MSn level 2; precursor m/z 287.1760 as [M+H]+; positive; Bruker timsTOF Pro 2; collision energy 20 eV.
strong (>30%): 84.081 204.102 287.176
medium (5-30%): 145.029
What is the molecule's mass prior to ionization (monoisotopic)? 286.1681
Which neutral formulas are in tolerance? C14H23FN2O3 (-1.9 ppm), C17H22N2O2 (+2.1 ppm), C7H20F2N8O2 (+3.5 ppm), C15H27O3P (-3.7 ppm), C7H23FN8OS (-4.3 ppm); 16 CHNOPSFCl formulas within 10 ppm
Elemental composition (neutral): C17H22N2O2
Write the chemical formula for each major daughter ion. 204.102 C12H14NO2+; 145.029 C9H5O2+; 84.081 C5H10N+
Top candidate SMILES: C1(N(CCC)C(=O)c2coc3ccccc23)CCNCC1
